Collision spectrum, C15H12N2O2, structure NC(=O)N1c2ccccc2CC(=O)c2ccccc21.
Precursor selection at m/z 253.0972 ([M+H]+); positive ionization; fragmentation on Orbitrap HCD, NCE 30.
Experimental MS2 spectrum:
[mz[101.0947]=5 mz[153.0213]=6 mz[170.0479]=9 mz[180.0809]=31[C13H10N+] mz[182.0965]=12[C13H12N+] mz[208.0758]=100[C14H10NO+] mz[210.0915]=25[C14H12NO+] mz[236.0707]=32[C15H10NO2+]]
